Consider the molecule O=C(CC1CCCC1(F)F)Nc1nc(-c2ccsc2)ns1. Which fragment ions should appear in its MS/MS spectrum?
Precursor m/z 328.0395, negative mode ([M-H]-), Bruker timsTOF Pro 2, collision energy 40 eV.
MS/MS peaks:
328.039, 2.1 "C13H12F2N3OS2-"; 308.034, 9.3 "C13H11FN3OS2-"; 288.028, 2.5 "C13H10N3OS2-"; 187.069, 79.6; 181.986, 20.8 "C6H4N3S2-"; 167.063, 100.0; 147.056, 30.0; 120.045, 2.1 "C7H6NO-"; 119.061, 6.9; 119.025, 3.7
CCS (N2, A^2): 175.2
